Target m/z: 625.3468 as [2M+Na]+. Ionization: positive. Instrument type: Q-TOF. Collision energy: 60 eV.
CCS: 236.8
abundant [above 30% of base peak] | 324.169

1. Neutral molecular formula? C17H23N3O2
2. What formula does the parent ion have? C34H46N6NaO4+
3. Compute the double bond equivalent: 8
